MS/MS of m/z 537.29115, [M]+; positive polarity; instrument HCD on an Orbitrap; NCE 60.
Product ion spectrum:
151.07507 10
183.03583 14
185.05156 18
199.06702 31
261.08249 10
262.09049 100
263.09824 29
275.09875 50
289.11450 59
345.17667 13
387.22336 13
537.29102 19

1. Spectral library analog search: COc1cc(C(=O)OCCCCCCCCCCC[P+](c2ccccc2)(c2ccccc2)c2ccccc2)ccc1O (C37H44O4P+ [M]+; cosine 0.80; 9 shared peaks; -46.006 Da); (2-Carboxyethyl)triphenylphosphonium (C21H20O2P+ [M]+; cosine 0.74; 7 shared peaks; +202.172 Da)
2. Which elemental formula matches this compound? C36H42O2P+
3. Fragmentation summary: 289.11450 C20H18P+, 275.09875 C19H16P+, 262.09049 C18H15P+
4. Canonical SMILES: CC1=C(C)C(=O)C(CCCCCCCCCC[P+](c2ccccc2)(c2ccccc2)c2ccccc2)=CC1=O
5. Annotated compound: SKQ-1 ion
